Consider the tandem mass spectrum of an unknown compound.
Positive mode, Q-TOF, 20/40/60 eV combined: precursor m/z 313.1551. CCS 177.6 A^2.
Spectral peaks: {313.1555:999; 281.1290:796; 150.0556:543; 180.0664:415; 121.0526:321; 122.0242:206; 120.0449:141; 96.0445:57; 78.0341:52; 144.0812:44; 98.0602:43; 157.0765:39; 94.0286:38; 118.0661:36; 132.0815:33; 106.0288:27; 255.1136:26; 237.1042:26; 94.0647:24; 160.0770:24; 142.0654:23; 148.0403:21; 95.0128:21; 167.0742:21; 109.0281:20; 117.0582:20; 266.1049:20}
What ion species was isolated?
[M+H]+
Determine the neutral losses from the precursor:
CH4O (methanol) to 281.1290
State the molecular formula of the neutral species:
C18H20N2O3
Putative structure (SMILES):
COCCn1cc(C(=O)N2c3ccccc3CC2C)ccc1=O
